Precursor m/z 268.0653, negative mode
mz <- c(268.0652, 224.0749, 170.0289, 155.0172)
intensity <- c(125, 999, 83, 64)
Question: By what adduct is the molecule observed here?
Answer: [M-H]-
Question: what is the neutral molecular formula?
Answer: C12H15NO4S
Question: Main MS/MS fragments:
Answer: 224.0749 C11H14NO2S-; 170.0289 C7H8NO2S-; 155.0172 C7H7O2S-
Question: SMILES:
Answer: c1(S(=O)(=O)N2CCC(C(=O)O)C2)ccc(C)cc1
Question: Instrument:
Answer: Bruker timsTOF Pro 2
Question: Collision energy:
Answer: 20 eV
Question: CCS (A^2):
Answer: 164.9
